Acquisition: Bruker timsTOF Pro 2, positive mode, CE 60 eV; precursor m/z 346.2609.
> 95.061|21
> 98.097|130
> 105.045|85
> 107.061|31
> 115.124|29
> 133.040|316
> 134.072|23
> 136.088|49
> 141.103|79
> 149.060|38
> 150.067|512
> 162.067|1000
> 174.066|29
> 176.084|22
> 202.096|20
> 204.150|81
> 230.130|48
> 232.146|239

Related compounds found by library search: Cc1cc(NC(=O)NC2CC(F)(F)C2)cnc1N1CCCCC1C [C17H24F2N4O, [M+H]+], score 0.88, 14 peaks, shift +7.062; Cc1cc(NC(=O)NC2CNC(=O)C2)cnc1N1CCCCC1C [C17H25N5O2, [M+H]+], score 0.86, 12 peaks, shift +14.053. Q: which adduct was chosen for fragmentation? [M+H]+. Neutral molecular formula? C19H31N5O. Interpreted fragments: 232.146 C13H18N3O+, 204.150 C12H18N3+, 162.067 C8H8N3O+, 150.067 C7H8N3O+, 141.103 C7H13N2O+, 133.040 C7H5N2O+, 105.045 C6H5N2+, 98.097 C6H12N+. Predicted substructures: secondary amine; urea; pyridine; piperidine. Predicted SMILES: Cc1cc(NC(=O)NCC2CCCNC2)cnc1N1CCCCC1C.
